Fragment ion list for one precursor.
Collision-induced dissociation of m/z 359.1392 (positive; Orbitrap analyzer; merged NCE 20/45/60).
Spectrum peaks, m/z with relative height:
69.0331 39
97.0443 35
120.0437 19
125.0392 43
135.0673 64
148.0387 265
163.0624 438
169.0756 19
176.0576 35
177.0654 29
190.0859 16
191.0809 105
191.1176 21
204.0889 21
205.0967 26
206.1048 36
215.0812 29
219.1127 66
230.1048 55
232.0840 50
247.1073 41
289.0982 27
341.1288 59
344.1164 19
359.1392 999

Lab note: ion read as [M+H]+, so M = 359.1392 - 1.0073 = 358.1319 Da.
48 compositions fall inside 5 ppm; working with C19H19FN2O4 (-2.7 ppm; RDBE 11).
My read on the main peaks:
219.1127 C12H15N2O2+, loss of C7H5FO2
191.0809 C10H11N2O2+, loss of C9H9FO2
163.0624 C9H9NO2+, loss of C10H11FNO2
148.0387 C8H6NO2+, loss of C11H14FNO2
135.0673 C8H9NO+, loss of C11H11FNO3
Final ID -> COc1ccc(NC(=O)COc2ccccc2F)cc1N1CCCC1=O | C19H19FN2O4
